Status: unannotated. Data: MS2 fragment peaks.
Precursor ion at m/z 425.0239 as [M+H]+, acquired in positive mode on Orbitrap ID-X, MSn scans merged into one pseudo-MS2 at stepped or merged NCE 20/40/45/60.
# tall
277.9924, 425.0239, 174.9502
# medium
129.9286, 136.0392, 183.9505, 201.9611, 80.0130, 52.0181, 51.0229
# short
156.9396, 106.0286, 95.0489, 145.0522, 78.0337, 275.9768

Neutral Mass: 424.0171
Precursor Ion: C19H14BrN4O3+
Fragments: 136.0392 C7H6NO2+, 106.0286 C6H4NO+, 95.0489 C6H7O+, 78.0337 C5H4N+
Formula: C19H13BrN4O3
Rdbe: 15
Groups: phenol, aniline nitrogen, benzene ring, imidazole, aryl bromide
Smiles: Oc1cccc(-c2nc3cnc(Br)cn3c2Nc2ccc3c(c2)OCO3)c1
Name: 3-{3-[(2H-1,3-BENZODIOXOL-5-YL)AMINO]-6-BROMOIMIDAZO[1,2-A]PYRAZIN-2-YL}PHENOL
